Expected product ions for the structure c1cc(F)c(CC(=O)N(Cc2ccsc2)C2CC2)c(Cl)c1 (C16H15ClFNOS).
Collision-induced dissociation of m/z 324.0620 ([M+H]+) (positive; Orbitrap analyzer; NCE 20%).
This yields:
strong (>30%): 70.0650 [C4H8N+] 97.0105 [C5H5S+]
medium (5-30%): 154.0684 [C8H12NS+] 324.0619 [C16H16ClFNOS+]
weak (<5%): 240.0588 [C12H12ClFNO+]
